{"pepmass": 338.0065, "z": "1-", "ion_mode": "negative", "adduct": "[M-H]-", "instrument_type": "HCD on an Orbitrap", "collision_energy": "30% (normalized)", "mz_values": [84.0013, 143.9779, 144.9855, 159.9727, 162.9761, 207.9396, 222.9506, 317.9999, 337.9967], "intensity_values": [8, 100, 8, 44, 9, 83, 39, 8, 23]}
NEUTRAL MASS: 339.0144
CANDIDATE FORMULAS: C8H10F5N3O2S2 (+0.9 ppm), C12H12ClF2NO4S (-1.7 ppm), C11HF4N7O2 (+2.9 ppm), C9H7ClN9O2P (-3.3 ppm), C7H16Cl2N3O6P (-4.7 ppm); 58 CHNOPSFCl formulas within 5 ppm
FORMULA: C12H12ClF2NO4S
PRECURSOR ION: C12H11ClF2NO4S-
FRAGMENTS: 317.9999 C12H10ClFNO4S-
GROUPS: amide; sulfonamide; benzene ring; aryl fluoride; aryl chloride
SMILES: c1cc(Cl)c(S(=O)(=O)NC(=O)C2CCCCO2)c(F)c1F
